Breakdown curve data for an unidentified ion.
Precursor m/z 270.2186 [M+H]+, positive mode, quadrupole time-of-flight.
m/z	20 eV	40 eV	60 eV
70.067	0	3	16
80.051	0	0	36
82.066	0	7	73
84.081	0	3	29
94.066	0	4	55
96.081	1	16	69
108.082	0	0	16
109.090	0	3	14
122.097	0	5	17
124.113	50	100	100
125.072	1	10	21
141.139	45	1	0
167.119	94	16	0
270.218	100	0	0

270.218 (C14H28N3O2+) is most intense at low collision energy but is overtaken by 124.113 (C8H14N+) at high collision energy.
MS2 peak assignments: 167.119 C9H15N2O+; 141.139 C8H17N2+; 125.072 C6H9N2O+; 124.113 C8H14N+; 122.097 C8H12N+; 109.090 C7H11N+; 108.082 C7H10N+; 96.081 C6H10N+
What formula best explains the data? C14H27N3O2
Compound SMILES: C=CCN1CCC(NC(=O)NC(CO)C(C)C)CC1
Name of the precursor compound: 3-[(2S)-1-hydroxy-3-methylbutan-2-yl]-1-[1-(prop-2-en-1-yl)piperidin-4-yl]urea
